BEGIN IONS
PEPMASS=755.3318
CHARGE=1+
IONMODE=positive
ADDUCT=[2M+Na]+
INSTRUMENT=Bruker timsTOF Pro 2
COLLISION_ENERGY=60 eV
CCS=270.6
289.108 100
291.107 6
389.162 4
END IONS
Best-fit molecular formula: C19H27ClN2O3.
